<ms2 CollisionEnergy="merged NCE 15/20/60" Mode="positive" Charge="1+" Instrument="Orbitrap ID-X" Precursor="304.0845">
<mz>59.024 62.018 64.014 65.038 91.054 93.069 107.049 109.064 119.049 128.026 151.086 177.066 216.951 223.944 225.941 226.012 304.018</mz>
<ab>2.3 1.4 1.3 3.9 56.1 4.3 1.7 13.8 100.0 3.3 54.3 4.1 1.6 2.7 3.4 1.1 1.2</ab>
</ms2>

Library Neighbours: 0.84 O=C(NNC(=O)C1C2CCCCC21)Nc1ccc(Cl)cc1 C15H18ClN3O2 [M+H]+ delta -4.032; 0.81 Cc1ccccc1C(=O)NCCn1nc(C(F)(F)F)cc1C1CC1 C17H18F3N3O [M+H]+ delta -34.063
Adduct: [M+H]+
Formula: C15H14ClN3O2
Fragments: 177.066 C9H9N2O2+, 151.086 C8H11N2O+, 119.049 C8H7O+, 93.069 C7H9+, 91.054 C7H7+
Rdbe: 10
Smiles: Cc1ccccc1C(=O)NNC(=O)Nc1ccc(Cl)cc1
